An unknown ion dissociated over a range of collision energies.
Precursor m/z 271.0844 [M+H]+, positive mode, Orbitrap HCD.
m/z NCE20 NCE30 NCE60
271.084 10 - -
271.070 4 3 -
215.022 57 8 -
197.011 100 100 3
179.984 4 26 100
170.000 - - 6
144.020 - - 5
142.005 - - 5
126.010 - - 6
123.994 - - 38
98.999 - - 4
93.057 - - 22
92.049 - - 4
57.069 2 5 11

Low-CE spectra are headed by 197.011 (C8H6ClN2O2+); high-CE spectra are headed by 179.984 (C8H3ClNO2+).
Fragments: 215.022 C8H8ClN2O3+; 197.011 C8H6ClN2O2+; 179.984 C8H3ClNO2+; 93.057 C6H7N+; 57.069 C4H9+
Formula: C12H15ClN2O3
Smiles: CC(C)(C)NC(=O)Nc1ccc(Cl)c(C(=O)O)c1
Name: 5-[(tert-butylcarbamoyl)amino]-2-chlorobenzoic acid
